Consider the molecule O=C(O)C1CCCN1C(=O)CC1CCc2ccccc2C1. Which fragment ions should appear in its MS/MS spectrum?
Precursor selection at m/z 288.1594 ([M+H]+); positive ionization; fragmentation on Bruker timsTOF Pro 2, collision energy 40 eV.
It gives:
strong (>30%): 129.0704 [C10H9+]
medium (5-30%): 70.0660 [C4H8N+] 116.0711 [C5H10NO2+] 128.0624 [C10H8+]
weak (<5%): 127.0545 [C10H7+]
Collision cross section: 164.9
